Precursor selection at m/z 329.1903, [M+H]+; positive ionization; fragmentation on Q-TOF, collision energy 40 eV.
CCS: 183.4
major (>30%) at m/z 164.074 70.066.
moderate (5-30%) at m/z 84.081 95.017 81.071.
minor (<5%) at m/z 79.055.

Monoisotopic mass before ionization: 328.1821. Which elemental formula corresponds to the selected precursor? C16H29N2O3S+. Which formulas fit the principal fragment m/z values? 164.074 C6H14NO2S+; 95.017 C2H7O2S+; 84.081 C5H10N+; 81.071 C6H9+; 70.066 C4H8N+. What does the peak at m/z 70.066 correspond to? C4H8N+. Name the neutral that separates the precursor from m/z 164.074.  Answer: C10H15NO. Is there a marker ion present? 70.066 = pyrrolinium (proline/pyrrolidine immonium). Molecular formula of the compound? C16H28N2O3S. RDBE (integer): 4. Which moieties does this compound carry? urea, pyrrolidine. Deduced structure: C1(NC(=O)N2CCCC2CS(C)(=O)=O)CCCC(C2CC2)C1. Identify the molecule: (2R)-N-[(1RS,3SR)-3-cyclopropylcyclohexyl]-2-(methanesulfonylmethyl)pyrrolidine-1-carboxamide.
